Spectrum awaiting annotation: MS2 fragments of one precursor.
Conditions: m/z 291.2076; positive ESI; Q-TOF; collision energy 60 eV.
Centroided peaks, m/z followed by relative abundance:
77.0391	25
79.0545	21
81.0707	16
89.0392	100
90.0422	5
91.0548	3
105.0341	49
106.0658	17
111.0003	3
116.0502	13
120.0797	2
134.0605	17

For [M+H]+ the neutral molecule weighs 291.2076 - 1.0073 = 290.2003.
9 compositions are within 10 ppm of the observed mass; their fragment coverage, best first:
C17H26N2O2 +3.1 ppm, 96%
C10H26N8S +0.7 ppm, 14%
C10H23FN8O +8.4 ppm, 14%
C12H24F2N6 -9.4 ppm, 14%
Formula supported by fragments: C17H26N2O2, +3.1 ppm, RDBE 6.
Explained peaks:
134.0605 C8H8NO+, loss of C9H19NO
106.0658 C7H8N+, loss of C10H19NO2
105.0341 C7H5O+, loss of C10H22N2O; benzoyl
89.0392 C7H5+, loss of C10H22N2O2
81.0707 C6H9+, loss of C11H18N2O2
79.0545 C6H7+, loss of C11H20N2O2
77.0391 C6H5+, loss of C11H22N2O2; phenyl
Putative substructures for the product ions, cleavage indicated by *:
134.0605 *C(=O)c1ccc(CN)cc1
106.0658 *c1ccc(CN)cc1
105.0341 *C(=O)c1ccc(*)cc1
89.0392 *Cc1ccc(*)cc1
With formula C17H26N2O2, the structure that explains the spectrum is CCOC1CC(N(C)C(=O)c2ccc(CN)cc2)C1(C)C.
Why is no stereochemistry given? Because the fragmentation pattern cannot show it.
